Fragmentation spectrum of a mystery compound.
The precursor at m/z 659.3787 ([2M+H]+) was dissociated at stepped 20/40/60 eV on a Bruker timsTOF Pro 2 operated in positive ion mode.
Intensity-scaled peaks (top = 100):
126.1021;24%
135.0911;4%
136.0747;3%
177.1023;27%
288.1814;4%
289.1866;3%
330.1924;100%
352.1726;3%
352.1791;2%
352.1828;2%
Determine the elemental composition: C17H23N5O2
Elucidated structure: CC(=O)Nc1ccc(C)c(NCC(=O)Nc2c(C)nn(C)c2C)c1
